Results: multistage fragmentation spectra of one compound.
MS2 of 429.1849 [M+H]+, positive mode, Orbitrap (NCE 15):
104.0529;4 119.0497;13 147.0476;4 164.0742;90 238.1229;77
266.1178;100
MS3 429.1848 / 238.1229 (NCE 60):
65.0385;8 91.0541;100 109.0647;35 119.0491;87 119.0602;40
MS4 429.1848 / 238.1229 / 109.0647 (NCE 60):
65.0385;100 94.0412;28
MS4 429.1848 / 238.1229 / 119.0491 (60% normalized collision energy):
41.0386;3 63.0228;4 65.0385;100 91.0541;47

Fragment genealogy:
C23H29N2O4S+, minus C7H13NO3S gives C16H16NO+, minus C8H9N gives C8H7O+
FORMULA: C23H28N2O4S
SMILES: COC(=O)C(CCSC)NC(=O)C(Cc1ccccc1)NC(=O)c1ccc(C)cc1
